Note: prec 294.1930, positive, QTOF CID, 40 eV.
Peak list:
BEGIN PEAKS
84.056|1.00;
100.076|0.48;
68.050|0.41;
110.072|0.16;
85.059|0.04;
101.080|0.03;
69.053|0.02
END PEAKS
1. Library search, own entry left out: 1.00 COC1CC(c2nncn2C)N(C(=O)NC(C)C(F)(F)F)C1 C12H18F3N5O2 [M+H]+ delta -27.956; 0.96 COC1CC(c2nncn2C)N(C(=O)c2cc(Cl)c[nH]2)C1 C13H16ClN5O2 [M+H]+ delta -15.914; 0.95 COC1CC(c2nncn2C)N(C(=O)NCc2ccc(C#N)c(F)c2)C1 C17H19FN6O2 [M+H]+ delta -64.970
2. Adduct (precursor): [M+H]+
3. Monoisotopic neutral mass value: 293.1852
4. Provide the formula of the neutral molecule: C14H23N5O2
5. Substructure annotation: methoxy; urea; pyrrolidine
6. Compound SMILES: CCC1CC1NC(=O)N1CC(OC)CC1c1nncn1C
7. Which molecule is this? (2S,4R)-N-[(1R,2R)-2-ethylcyclopropyl]-4-methoxy-2-(4-methyl-4H-1,2,4-triazol-3-yl)pyrrolidine-1-carboxamide
